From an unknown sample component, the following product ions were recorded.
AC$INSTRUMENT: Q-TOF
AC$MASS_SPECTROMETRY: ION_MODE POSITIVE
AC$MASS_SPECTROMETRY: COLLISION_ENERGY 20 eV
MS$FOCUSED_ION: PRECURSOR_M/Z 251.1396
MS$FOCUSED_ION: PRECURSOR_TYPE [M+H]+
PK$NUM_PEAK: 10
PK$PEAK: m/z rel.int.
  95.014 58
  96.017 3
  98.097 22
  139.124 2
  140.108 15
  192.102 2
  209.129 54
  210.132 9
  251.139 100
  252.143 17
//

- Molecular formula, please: C13H18N2O3
- Structure, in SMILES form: CC(=O)N1CCC(CNC(=O)c2ccoc2)CC1
